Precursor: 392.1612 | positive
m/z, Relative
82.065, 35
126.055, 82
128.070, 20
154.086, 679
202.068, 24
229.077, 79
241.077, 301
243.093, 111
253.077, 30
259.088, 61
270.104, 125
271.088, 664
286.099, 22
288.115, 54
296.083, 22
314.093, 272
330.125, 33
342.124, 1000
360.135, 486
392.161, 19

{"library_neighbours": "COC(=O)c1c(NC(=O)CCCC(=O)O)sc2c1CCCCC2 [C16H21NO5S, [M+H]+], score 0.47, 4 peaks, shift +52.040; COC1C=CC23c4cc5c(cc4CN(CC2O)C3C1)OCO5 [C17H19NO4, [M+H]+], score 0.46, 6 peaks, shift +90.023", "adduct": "[M+H]+", "candidate_formulas": "C19H22FN3O5 (-1.1 ppm), C14H31ClFN3O2S2 (+2.3 ppm), C13H28Cl2FN5O3 (-3.6 ppm); 53 CHNOPSFCl formulas within 5 ppm", "formula": "C19H22FN3O5", "fragments": "360.135 C18H19FN3O4+, 342.124 C18H17FN3O3+, 314.093 C16H13FN3O3+, 271.088 C15H12FN2O2+, 270.104 C15H13FN3O+, 243.093 C14H12FN2O+, 241.077 C14H10FN2O+, 154.086 C8H12NO2+", "neutral_losses": "CH4O (methanol) to 360.135", "smiles": "CCOC(=O)N1CCC(Nc2c(C(=O)OC)c(=O)[nH]c3ccc(F)cc23)CC1", "name": "METHYL 4-{[1-(ETHOXYCARBONYL)PIPERIDIN-4-YL]AMINO}-6-FLUORO-2-OXO-1,2-DIHYDROQUINOLINE-3-CARBOXYLATE", "instrument": "Orbitrap ID-X", "collision_energy": "30% (normalized)"}
